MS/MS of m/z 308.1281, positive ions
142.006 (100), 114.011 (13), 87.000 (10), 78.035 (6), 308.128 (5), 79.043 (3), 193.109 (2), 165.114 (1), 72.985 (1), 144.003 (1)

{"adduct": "[M+H]+", "formula": "C14H18ClN5O", "smiles": "Cn1cc(N2CCN(C(=O)c3cc(Cl)cn3C)CC2)cn1", "instrument": "Bruker timsTOF Pro 2", "collision_energy": "stepped 20/40/60 eV"}
